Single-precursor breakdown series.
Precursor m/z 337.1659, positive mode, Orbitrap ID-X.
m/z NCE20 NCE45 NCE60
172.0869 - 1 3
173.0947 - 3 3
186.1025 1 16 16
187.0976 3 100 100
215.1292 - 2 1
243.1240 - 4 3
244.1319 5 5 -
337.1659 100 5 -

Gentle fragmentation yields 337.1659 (C19H21N4O2+) as the main ion, while stronger fragmentation makes 187.0976 (C10H11N4+) the main ion.
1. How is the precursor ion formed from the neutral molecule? [M+H]+
2. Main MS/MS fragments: 187.0976 C10H11N4+
3. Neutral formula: C19H20N4O2
4. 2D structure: c1(OC(C)C(=O)NCc2cc(-c3ccncc3)nn2C)ccccc1
